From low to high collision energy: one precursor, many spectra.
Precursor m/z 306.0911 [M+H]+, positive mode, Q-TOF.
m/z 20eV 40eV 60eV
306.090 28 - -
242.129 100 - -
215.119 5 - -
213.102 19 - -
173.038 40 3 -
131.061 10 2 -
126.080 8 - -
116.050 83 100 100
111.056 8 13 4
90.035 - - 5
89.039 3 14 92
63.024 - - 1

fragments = 116.050 C8H6N+; 111.056 C5H7N2O+; 89.039 C7H5+
formula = C14H15N3O3S
smiles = c1c(NS(=O)(=O)Cc2ccc(C#N)cc2)noc1C(C)C
name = 1-(4-cyanophenyl)-N-[5-(propan-2-yl)-1,2-oxazol-3-yl]methanesulfonamide
